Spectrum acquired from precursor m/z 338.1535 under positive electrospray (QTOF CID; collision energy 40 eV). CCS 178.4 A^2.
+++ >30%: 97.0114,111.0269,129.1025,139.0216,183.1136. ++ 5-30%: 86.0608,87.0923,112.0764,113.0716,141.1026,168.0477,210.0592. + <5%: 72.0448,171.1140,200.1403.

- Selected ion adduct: [M+H]+
- Formula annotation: C16H23N3O3S
- What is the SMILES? CC(=O)N1CCN(C(=O)CCNC(=O)CCc2ccsc2)CC1
